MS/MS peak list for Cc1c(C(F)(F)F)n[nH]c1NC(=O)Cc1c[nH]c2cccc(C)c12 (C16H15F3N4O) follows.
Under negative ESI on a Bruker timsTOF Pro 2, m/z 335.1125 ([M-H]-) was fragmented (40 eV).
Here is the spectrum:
164.045  100.0 "C5H5F3N3-"
144.038  46.2 "C5H4F2N3-"
142.066  18.9 "C10H8N-"
190.023  16.0 "C6H3F3N3O-"
124.031  12.7 "C5H3FN3-"
170.061  5.5 "C11H8NO-"
96.025  4.4
170.017  2.6 "C6H2F2N3O-"
CCS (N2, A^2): 178.1
